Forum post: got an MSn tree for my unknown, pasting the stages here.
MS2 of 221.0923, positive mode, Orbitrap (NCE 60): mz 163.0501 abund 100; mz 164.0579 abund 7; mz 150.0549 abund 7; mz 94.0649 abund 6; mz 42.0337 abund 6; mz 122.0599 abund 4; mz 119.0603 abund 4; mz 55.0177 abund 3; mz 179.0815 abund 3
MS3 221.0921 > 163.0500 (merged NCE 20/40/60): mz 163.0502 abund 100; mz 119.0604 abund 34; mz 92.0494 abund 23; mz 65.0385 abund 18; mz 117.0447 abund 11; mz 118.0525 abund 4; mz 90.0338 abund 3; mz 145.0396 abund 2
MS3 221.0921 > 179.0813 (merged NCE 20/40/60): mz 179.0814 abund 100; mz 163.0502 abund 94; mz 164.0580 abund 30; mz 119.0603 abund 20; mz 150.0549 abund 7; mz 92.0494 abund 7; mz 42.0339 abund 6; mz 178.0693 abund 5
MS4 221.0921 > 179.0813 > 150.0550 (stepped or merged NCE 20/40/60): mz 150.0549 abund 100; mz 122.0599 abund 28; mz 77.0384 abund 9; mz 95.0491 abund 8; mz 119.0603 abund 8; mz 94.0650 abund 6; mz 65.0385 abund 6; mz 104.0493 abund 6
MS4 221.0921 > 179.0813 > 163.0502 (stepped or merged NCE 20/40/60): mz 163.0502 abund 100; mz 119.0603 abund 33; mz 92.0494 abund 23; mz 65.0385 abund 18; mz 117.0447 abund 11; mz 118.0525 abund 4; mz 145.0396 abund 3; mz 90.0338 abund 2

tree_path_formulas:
C11H13N2O3+ -(C3H6O)-> C8H7N2O2+
C11H13N2O3+ -(C2H2O)-> C9H11N2O2+ -(CH3N)-> C8H8NO2+
C11H13N2O3+ -(C2H2O)-> C9H11N2O2+ -(CH4)-> C8H7N2O2+
Adduct	[M+H]+
Formula	C11H12N2O3
Smiles	CN1CCC(=O)Nc2cc(C(=O)O)ccc21
